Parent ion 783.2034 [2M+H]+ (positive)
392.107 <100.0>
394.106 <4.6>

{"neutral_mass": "391.0991", "formula": "C21H17N3O3S", "precursor_ion": "C42H35N6O6S2+", "instrument": "Bruker timsTOF Pro 2", "collision_energy": "20 eV", "ccs": "266.5"}
